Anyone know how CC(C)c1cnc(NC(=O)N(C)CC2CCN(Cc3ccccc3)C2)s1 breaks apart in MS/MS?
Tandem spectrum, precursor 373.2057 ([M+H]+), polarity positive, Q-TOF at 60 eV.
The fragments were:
<mz>169.0437</mz><i>100.0</i> [C7H9N2OS+]; <mz>91.0545</mz><i>79.5</i> [C7H7+]; <mz>154.0200</mz><i>35.6</i> [C6H6N2OS+]; <mz>126.9966</mz><i>11.9</i> [C4H3N2OS+]; <mz>153.0124</mz><i>8.4</i> [C6H5N2OS+]; <mz>126.0249</mz><i>8.1</i> [C5H6N2S+]; <mz>174.1287</mz><i>6.5</i> [C12H16N+]
Ion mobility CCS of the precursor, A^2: 189.6
